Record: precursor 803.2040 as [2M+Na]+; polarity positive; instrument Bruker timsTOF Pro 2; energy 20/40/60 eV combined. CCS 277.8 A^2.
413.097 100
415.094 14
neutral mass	390.1072
formula	C19H22N2O3S2
precursor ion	C38H44N4NaO6S4+
